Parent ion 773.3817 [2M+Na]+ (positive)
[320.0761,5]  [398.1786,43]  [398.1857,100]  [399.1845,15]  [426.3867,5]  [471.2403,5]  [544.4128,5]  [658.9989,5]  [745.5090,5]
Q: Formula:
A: C23H25N3O2
Q: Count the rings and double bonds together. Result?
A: 13
Q: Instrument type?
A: Bruker timsTOF Pro 2
Q: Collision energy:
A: 20 eV
Q: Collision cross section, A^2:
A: 274.0
